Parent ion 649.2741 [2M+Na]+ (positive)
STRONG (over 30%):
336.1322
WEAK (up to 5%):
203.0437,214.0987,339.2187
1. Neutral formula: C17H19N3O3
2. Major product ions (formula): 336.1322 C17H19N3NaO3+
3. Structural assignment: O=C(NCCNC(=O)c1ccco1)NC1CCc2ccccc21
4. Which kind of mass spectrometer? Bruker timsTOF Pro 2
5. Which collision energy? stepped 20/40/60 eV
6. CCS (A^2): 250.9
